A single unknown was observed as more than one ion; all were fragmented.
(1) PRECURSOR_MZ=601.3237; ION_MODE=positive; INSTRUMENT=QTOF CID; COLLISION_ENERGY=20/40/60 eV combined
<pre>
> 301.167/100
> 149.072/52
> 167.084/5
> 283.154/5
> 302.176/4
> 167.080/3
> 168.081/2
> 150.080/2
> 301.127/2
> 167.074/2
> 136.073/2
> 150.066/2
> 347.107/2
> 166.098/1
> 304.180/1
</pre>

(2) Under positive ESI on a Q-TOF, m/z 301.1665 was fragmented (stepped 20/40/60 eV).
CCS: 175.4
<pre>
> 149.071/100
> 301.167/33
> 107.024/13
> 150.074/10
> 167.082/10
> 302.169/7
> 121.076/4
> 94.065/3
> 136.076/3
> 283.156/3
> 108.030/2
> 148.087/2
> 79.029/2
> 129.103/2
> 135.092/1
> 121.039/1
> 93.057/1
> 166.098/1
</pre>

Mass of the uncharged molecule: 300.1582 from 601.3237 as [2M+H]+, 300.1592 from 301.1665 as [M+H]+.
1. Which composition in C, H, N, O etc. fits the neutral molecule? C16H20N4O2
2. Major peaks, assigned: from the [2M+H]+ precursor, 301.167 C16H21N4O2+; 283.154 C16H19N4O+; 149.072 C8H9N2O+
3. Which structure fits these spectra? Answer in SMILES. O=C(NC(CO)Cc1cccnc1)c1cn2c(n1)CCCC2
